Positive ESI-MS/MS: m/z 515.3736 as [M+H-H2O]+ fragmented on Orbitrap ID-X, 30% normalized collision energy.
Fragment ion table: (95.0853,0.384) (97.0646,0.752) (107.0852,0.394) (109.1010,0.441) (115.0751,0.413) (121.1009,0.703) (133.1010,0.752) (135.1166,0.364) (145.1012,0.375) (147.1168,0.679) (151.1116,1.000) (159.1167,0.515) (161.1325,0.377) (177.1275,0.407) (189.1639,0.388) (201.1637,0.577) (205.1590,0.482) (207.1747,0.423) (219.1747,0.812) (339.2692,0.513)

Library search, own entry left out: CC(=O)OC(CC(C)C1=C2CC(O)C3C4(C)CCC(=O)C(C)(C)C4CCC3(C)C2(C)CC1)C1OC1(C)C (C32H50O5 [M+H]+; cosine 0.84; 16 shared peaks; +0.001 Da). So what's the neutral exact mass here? 532.3764. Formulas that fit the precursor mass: C28H49ClN8 (0.0 ppm), C32H52O6 (+0.9 ppm), C33H48N4O2 (-1.6 ppm), C21H45F5N10 (+3.8 ppm), C23H51F3N6O2S (+4.2 ppm); 36 CHNOPSFCl formulas within 5 ppm. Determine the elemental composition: C32H52O6. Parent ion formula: C32H51O5+. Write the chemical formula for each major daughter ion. 219.1747 C15H23O+; 201.1637 C15H21+; 159.1167 C12H15+; 151.1116 C10H15O+; 147.1168 C11H15+; 133.1010 C10H13+; 121.1009 C9H13+; 97.0646 C6H9O+. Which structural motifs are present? ester; ketone; alcohol; steroid-type tetracycle. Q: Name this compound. alisol A 24-acetate. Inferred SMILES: OC1CC2=C(C(C)CC(O)C(OC(C)=O)C(C)(C)O)CCC2(C)C2(C)CCC3C(C)(C)C(=O)CCC3(C)C12. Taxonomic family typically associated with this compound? Alismataceae.
